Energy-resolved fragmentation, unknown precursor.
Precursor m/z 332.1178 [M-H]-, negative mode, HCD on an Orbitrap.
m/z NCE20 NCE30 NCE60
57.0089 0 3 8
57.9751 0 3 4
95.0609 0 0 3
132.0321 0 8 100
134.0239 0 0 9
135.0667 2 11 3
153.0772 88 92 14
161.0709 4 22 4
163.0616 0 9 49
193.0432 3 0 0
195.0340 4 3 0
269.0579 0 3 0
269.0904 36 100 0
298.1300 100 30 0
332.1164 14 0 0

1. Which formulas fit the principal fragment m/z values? 153.0772 C6H9N4O-, 135.0667 C6H7N4-
2. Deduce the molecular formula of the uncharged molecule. C15H19N5O2S
3. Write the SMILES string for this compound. Cn1nc(C(=O)NNC(=S)Nc2ccc(OCC)cc2)cc1C
